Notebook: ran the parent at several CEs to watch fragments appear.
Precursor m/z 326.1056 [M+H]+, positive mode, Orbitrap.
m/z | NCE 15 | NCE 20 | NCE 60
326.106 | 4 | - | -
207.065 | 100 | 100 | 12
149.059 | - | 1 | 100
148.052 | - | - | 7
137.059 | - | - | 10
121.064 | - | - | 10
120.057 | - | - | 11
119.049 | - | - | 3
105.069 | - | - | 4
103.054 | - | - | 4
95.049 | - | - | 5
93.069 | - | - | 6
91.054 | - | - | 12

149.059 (C9H9O2+) becomes the base peak at high energy, while 207.065 (C11H11O4+) holds that role at low energy.
Fragments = 207.065 C11H11O4+, 149.059 C9H9O2+, 120.057 C8H8O+, 91.054 C7H7+
Formula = C15H19NO5S
Smiles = C1CN(C(=O)c2cc(C)c(OCC(=O)O)c(C)c2)CC[S+]1[O-]
